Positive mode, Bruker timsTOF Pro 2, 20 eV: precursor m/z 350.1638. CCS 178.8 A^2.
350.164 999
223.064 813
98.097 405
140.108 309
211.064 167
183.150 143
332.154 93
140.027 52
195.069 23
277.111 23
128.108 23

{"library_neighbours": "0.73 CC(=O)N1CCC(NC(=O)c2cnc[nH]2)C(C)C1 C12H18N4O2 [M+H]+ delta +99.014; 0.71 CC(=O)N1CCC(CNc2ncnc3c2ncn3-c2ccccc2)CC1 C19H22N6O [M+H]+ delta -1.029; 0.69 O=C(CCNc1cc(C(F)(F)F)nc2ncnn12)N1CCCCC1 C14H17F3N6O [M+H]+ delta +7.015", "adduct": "[M+H]+", "formula": "C18H24ClN3O2", "fragments": "332.154 C18H23ClN3O+; 223.064 C11H12ClN2O+; 211.064 C10H12ClN2O+; 183.150 C10H19N2O+; 140.108 C8H14NO+; 140.027 C7H7ClN+; 98.097 C6H12N+", "smiles": "CC1CN(C(C)=O)CCC1NC1CCN(c2ccccc2Cl)C1=O", "name": "3-[(1-acetyl-3-methylpiperidin-4-yl)amino]-1-(2-chlorophenyl)pyrrolidin-2-one"}
